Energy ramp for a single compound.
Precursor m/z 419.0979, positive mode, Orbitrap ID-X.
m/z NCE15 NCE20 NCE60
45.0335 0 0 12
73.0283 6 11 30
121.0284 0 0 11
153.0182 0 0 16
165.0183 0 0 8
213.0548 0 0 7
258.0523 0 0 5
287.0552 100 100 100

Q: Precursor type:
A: [M+H]+
Q: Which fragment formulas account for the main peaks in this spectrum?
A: 287.0552 C15H11O6+; 153.0182 C7H5O4+; 73.0283 C3H5O2+; 45.0335 C2H5O+
Q: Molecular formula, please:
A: C20H18O10
Q: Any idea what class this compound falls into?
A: Flavonoid glycosides
Q: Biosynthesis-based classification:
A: Shikimates and Phenylpropanoids; Flavonoids; Flavonols
Q: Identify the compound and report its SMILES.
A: O=c1c(OC2OCC(O)C(O)C2O)c(-c2ccc(O)cc2)oc2cc(O)cc(O)c12
